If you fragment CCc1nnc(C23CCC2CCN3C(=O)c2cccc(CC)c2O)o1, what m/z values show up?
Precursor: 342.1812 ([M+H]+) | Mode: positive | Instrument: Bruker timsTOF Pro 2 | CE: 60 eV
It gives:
x=77.0393 y=45 (C6H5+); x=79.0547 y=6 (C6H7+); x=81.0581 y=4; x=82.0656 y=18; x=91.0547 y=36 (C7H7+); x=93.0706 y=8 (C7H9+); x=94.0658 y=4 (C6H8N+); x=96.0814 y=63 (C6H10N+); x=103.0548 y=34 (C8H7+); x=121.0763 y=5 (C7H9N2+); x=138.1031 y=17 (C7H12N3+); x=149.0604 y=100 (C9H9O2+)
CCS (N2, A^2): 181.8
